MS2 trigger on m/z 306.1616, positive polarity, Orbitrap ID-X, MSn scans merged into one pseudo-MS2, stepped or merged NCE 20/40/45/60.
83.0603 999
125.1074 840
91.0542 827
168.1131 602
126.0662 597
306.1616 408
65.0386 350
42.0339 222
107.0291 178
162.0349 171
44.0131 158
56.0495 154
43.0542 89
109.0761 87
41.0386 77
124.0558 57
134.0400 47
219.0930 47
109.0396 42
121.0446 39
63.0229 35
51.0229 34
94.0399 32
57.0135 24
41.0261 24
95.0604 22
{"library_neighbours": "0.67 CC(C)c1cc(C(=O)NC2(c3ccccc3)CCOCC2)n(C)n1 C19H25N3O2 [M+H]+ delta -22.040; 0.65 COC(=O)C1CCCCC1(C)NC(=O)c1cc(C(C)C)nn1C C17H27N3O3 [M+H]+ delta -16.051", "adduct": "[M+H]+", "candidate_formulas": "C7H22F2N7O2P (+0.8 ppm), C16H20FN3O2 (+1.2 ppm), C19H19N3O (+5.0 ppm); 13 CHNOPSFCl formulas within 5 ppm", "formula": "C16H20FN3O2", "precursor_ion": "C16H21FN3O2+", "fragments": "125.1074 C7H13N2+, 91.0542 C7H7+, 83.0603 C4H7N2+", "smiles": "CC(C)c1cc(C(=O)NC(CO)c2ccc(F)cc2)n(C)n1"}
